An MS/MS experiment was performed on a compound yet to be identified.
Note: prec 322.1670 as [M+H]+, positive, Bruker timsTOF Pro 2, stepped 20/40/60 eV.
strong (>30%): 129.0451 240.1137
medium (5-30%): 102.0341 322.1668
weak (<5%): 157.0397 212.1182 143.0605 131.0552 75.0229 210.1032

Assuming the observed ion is [M+H]+, M is 322.1670 - 1.0073 = 321.1597 Da.
Of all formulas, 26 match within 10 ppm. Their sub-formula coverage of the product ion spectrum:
C15H20FN5O2 -1.2 ppm, 58%
C18H19N5O +2.4 ppm, 99%
C16H24N3O2P -2.8 ppm, 58%
C17H24ClN3O -3.3 ppm, 56%
C15H23N5OS -8.1 ppm, 58%
The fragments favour C18H19N5O (+2.4 ppm; RDBE 12).
Diagnostic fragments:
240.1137 C14H14N3O+, loss of C4H6N2
129.0451 C8H5N2+, loss of C10H15N3O
102.0341 C7H4N+, loss of C11H16N4O
Fragment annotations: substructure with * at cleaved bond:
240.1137 *CC1CCCN1C(=O)c1cnc2ccccc2n1
129.0451 *c1cnc2ccccc2n1
Hit: 2-{2-[(4-methyl-1H-pyrazol-1-yl)methyl]pyrrolidine-1-carbonyl}quinoxaline, C18H19N5O, N1(C(=O)c2cnc3ccccc3n2)CCCC1Cn1cc(C)cn1
